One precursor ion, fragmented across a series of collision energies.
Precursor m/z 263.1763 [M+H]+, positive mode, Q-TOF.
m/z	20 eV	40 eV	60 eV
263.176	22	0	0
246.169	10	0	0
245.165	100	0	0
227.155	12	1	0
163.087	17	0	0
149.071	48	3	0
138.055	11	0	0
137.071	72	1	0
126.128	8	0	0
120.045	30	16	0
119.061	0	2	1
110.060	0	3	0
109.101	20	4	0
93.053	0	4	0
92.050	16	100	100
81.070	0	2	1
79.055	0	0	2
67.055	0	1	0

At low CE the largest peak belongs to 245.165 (C15H21N2O+); by high CE, 92.050 (C6H6N+) is largest.
formula	C15H22N2O2
smiles	Cc1cccc(C(=O)NCC(O)C2CCCCC2)n1
